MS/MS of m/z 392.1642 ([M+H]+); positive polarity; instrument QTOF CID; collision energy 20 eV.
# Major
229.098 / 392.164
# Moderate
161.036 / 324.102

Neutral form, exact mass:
391.1566
Ion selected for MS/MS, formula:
C19H26N3O4S+
Major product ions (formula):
324.102 C14H18N3O4S+, 229.098 C13H13N2O2+, 161.036 C8H5N2O2+
Q: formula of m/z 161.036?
C8H5N2O2+
How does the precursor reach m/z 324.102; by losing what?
C5H8
Formula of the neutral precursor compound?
C19H25N3O4S
2D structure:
CC1CN(C(=O)c2ccc3c(c2)[nH]c(=O)n3C2CCCC2)CCS(=O)(=O)C1
